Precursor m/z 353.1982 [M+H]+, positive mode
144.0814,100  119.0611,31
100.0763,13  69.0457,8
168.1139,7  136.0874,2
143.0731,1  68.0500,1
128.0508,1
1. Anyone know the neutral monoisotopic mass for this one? 352.1899
2. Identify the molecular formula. C20H24N4O2
3. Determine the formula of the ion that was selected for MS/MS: C20H25N4O2+
4. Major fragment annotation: 168.1139 C8H14N3O+; 144.0814 C10H10N+; 119.0611 C7H7N2+; 100.0763 C5H10NO+; 69.0457 C3H5N2+
5. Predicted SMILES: COC1CC(c2ncc[nH]2)N(C(=O)CCc2cn(C)c3ccccc23)C1
6. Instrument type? Bruker timsTOF Pro 2
7. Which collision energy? 40 eV
8. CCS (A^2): 177.6
